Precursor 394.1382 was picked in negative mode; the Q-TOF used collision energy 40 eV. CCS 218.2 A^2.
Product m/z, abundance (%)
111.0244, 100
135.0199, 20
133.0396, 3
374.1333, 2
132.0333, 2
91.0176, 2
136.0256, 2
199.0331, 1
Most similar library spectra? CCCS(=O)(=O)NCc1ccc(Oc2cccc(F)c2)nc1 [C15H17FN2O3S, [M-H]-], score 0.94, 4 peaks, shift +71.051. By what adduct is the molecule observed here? [M-H]-. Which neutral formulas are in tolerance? C19H20F3N3O3 (-0.5 ppm), C9H27ClFN9OS2 (+0.6 ppm), C16H24ClF6NO (+1.1 ppm), C12H17F4N9O2 (+3.4 ppm); 128 CHNOPSFCl formulas within 10 ppm. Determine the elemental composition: C19H20F3N3O3. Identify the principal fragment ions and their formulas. 135.0199 C6H3N2O2-. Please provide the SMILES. O=C(Nc1cccnc1OCC(F)F)N1CCC(Oc2ccc(F)cc2)CC1.
